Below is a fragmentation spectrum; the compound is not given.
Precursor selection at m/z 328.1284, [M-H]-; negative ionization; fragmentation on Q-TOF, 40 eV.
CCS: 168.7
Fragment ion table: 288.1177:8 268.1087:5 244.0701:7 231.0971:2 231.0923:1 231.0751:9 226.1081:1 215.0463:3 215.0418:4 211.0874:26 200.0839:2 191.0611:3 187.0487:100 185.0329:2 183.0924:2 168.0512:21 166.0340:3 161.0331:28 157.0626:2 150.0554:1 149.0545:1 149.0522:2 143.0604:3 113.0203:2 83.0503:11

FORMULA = C15H18F3N3O2
SMILES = O=C(C1CCc2[nH]nc(C(F)(F)F)c2C1)N1CC(O)(C2CC2)C1
